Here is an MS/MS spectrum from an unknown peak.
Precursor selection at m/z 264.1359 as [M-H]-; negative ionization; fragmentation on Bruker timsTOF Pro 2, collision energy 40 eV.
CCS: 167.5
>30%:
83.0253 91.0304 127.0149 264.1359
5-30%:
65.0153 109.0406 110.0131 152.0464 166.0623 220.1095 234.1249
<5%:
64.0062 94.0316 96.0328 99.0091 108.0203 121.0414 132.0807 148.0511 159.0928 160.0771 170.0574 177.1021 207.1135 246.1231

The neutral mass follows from [M-H]- as 264.1359 + 1.0073 = 265.1432 Da.
Against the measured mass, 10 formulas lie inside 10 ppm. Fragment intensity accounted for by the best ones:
C13H19N3O3 +2.0 ppm, 99%
C10H20FN3O4 -2.3 ppm, 35%
C11H21F2N3S +2.8 ppm, 49%
C8H20ClN7O +5.2 ppm, 39%
C7H20N7O2P +5.9 ppm, 45%
m/z 83.0253 cannot arise from C11H21F2N3S, but from C13H19N3O3 it is readily C3H3N2O-.
C13H19N3O3 was retained as the molecular formula: +2.0 ppm, RDBE 6, best fragment agreement.
Diagnostic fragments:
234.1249 C12H16N3O2-, loss of formaldehyde (CH2O)
220.1095 C11H14N3O2-, loss of C2H4O
166.0623 C7H8N3O2-, loss of C6H10O
152.0464 C6H6N3O2-, loss of C7H12O
110.0131 C4H2N2O2-, loss of C9H16NO
83.0253 C3H3N2O-, loss of C10H15NO2
65.0153 C3HN2-, loss of C10H17NO3
Formula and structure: C13H19N3O3; C1CN(C(=O)c2cc(=O)[nH][nH]2)CC2(CCCCC2)O1
